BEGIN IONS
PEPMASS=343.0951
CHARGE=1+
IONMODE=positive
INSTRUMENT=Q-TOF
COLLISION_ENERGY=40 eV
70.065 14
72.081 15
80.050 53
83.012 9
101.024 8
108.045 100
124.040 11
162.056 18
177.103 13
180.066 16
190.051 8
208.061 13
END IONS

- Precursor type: [M+H]+
- Formula: C14H18N2O6S
- Structure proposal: CC(C(=O)O)C(=O)Nc1cc(S(=O)(=O)N2CCCC2)ccc1O
- Which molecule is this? 2-{[2-hydroxy-5-(pyrrolidine-1-sulfonyl)phenyl]carbamoyl}-2-methylacetic acid
